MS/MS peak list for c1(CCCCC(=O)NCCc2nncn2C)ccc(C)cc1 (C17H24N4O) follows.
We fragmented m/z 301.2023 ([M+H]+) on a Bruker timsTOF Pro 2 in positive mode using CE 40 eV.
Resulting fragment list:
[
98.072(58) C4H8N3+
105.070(6) C8H9+
110.072(100) C5H8N3+
127.099(63) C5H11N4+
131.086(13) C10H11+
]
Collision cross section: 170.7
